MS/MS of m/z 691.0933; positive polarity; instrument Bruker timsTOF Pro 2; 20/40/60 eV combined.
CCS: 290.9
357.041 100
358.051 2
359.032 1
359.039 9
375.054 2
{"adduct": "[2M+Na]+", "formula": "C16H12ClFN2O3"}
